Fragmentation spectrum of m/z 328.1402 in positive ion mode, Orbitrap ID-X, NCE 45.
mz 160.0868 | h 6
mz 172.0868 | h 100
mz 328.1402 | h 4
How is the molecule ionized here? [M+H]+. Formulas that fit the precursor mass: C16H17N5O3 (-0.7 ppm), C13H21ClF3N3O (+1.2 ppm), C8H19ClFN9O2 (-1.5 ppm), C12H21F3N3O2P (+1.8 ppm); 21 CHNOPSFCl formulas within 5 ppm. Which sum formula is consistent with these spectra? C16H17N5O3. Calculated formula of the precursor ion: C16H18N5O3+. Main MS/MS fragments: 172.0868 C10H10N3+; 160.0868 C9H10N3+. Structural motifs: amide, imide, pyridine, pyrazole. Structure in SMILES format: C1CC(=O)N(CC(=O)NCc2cc(-c3cccnc3)nn2C)C1=O.
